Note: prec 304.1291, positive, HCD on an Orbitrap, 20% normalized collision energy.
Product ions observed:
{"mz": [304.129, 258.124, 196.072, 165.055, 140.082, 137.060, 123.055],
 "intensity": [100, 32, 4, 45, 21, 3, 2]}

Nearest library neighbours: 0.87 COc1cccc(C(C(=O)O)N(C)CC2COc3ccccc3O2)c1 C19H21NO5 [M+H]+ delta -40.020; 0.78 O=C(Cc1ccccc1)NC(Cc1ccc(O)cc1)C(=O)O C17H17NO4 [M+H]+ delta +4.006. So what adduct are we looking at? [M+H]+. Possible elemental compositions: C15H17N3O4 (-0.3 ppm), C10H20F3N3O2S (-3.3 ppm), C16H13N7 (-4.7 ppm); 16 CHNOPSFCl formulas within 5 ppm. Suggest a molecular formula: C15H17N3O4. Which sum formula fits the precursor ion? C15H18N3O4+. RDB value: 9. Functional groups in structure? carboxylic acid, amide, methoxy, benzene ring, pyrazole. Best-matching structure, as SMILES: COc1ccc(C(NC(=O)c2cc(C)nn2C)C(=O)O)cc1.
